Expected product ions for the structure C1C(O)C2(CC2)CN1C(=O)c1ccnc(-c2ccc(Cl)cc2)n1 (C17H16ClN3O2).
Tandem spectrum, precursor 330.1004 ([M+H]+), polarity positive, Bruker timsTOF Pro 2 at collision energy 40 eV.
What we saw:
• 77.039 — 0.02
• 94.066 — 0.03
• 122.061 — 0.02
• 138.011 — 0.04
• 162.011 — 0.07
• 189.022 — 1.00
• 191.038 — 0.09
• 246.044 — 0.02
• 284.059 — 0.03
CCS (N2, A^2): 179.8
